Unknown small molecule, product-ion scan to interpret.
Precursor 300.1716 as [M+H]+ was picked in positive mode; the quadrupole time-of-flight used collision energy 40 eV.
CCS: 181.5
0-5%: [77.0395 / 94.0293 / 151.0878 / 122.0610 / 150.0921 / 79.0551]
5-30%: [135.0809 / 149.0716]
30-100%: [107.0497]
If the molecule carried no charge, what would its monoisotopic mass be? 299.1634
Precursor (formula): C17H22N3O2+
What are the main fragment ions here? 149.0716 C8H9N2O+, 135.0809 C9H11O+, 107.0497 C7H7O+
How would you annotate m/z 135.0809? C9H11O+
Determine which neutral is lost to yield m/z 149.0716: C9H13NO
Identify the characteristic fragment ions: 107.0497 = hydroxybenzyl; 77.0395 = phenyl
Formula: C17H21N3O2
Index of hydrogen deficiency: 9
Please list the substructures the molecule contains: amide; benzene ring; pyrimidine
SMILES: CCOc1ccc(CNC(=O)c2cnc(CC)nc2C)cc1
